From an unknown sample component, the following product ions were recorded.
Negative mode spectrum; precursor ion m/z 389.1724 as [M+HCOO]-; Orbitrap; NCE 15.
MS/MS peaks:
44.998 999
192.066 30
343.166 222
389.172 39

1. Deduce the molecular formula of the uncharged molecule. C19H24N2O4
2. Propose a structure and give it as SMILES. COc1cccc(C(O)CNC(=O)NC(C)c2cccc(OC)c2)c1
